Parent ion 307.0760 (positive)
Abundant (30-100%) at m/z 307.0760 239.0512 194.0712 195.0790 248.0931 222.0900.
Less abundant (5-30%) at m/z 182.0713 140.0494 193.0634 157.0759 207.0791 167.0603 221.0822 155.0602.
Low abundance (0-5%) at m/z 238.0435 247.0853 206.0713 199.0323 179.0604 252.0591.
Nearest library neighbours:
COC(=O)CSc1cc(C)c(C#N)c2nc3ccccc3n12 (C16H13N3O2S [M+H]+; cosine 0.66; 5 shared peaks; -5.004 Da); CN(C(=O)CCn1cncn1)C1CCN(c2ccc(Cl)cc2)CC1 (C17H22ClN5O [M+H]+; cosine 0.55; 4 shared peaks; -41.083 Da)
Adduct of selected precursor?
[M+H]+
Formulas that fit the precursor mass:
C15H10N6S (-0.1 ppm), C22H10O2 (+2.1 ppm), C11H13ClF2N4O2 (-2.6 ppm); 37 CHNOPSFCl formulas within 5 ppm
Formula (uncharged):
C15H10N6S
Write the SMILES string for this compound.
Cc1cc(Sc2ncn[nH]2)n2c(nc3ccccc32)c1C#N
Instrument:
Orbitrap ID-X, MSn scans merged into one pseudo-MS2
CE:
merged NCE 20/40/45/60
